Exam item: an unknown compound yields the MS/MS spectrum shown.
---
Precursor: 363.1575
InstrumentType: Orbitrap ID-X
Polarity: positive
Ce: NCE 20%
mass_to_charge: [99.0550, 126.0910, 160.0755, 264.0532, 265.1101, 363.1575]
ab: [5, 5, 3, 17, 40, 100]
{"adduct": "[M+H]+", "formula": "C18H23ClN4O2", "smiles": "CCc1nnc(CNc2ccc(C(=O)N3CCCCC3C)c(Cl)c2)o1"}
